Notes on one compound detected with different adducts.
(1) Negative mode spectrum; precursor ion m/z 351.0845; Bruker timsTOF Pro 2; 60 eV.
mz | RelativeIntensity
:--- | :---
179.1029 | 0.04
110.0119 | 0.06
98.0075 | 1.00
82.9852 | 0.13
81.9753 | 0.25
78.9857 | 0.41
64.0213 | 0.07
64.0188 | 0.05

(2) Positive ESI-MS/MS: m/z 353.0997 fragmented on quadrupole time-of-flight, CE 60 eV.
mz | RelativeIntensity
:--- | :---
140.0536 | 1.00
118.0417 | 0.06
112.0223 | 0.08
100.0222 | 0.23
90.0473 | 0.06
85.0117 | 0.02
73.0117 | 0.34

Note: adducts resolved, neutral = 352.0918 from 351.0845 as [M-H]-; 352.0924 from 353.0997 as [M+H]+.
- What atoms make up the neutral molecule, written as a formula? C16H20N2O3S2
- Peak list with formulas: from the [M-H]- precursor, 98.0075 C4H4NS-; 81.9753 C3NS-; 78.9857 CH3O2S-; 64.0188 C4H2N-
- SMILES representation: Cc1cnc(C(C)(C)NC(=O)c2cccc(CS(C)(=O)=O)c2)s1
- Proper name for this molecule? 3-(methanesulfonylmethyl)-N-[2-(5-methyl-1,3-thiazol-2-yl)propan-2-yl]benzamide
